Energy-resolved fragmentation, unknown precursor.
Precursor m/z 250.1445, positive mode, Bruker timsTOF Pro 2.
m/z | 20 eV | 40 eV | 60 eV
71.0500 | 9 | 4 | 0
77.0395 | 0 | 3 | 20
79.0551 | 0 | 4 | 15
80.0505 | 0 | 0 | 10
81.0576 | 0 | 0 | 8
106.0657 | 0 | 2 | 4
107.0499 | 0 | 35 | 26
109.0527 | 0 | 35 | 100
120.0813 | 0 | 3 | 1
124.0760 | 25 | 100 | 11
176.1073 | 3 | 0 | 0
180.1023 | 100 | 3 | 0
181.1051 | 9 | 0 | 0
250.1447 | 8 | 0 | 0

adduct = [M+H]+
formula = C14H19NO3
smiles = C1CC(Oc2cc(NC(=O)CC)ccc2C)CO1
